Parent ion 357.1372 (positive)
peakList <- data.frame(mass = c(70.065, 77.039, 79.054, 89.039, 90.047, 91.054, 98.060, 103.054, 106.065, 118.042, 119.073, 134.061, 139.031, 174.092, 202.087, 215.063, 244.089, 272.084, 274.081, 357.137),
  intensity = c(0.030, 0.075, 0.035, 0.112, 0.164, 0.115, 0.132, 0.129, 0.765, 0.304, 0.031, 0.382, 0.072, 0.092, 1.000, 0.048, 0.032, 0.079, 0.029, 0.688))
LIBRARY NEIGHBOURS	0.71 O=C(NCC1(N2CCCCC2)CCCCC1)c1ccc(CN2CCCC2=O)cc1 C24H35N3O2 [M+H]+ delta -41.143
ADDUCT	[M+H]+
NEUTRAL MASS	356.1292
CANDIDATE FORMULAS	C11H23ClFN6O2P (+1.8 ppm), C20H21ClN2O2 (+2.2 ppm), C13H23F2N2O5P (-3.8 ppm), C12H22F2N4O4S (-8.6 ppm); 80 CHNOPSFCl formulas within 10 ppm
FORMULA	C20H21ClN2O2
FRAGMENTS	202.087 C12H12NO2+; 134.061 C8H8NO+; 106.065 C7H8N+; 98.060 C5H8NO+; 90.047 C7H6+
SMILES	O=C(NCCc1cccc(Cl)c1)c1ccc(CN2CCCC2=O)cc1
INSTRUMENT	Bruker timsTOF Pro 2
COLLISION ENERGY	stepped 20/40/60 eV
CCS	190.8
